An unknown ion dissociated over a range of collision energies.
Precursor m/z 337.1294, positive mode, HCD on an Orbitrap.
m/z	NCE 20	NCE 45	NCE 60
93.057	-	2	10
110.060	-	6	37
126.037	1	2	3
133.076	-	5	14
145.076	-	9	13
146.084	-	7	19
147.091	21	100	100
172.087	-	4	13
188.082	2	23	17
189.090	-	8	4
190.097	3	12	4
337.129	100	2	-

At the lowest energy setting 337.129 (C18H17N4O3+) is the base peak; at the highest, 147.091 (C9H11N2+) is.
1. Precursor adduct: [M+H]+
2. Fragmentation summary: 190.097 C10H12N3O+, 188.082 C10H10N3O+, 172.087 C10H10N3+, 147.091 C9H11N2+, 146.084 C9H10N2+, 145.076 C9H9N2+, 133.076 C8H9N2+, 93.057 C6H7N+
3. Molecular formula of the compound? C18H16N4O3
4. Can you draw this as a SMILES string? Cc1ccn2c(C(=O)NN=Cc3ccc4c(c3)OCO4)c(C)nc2c1
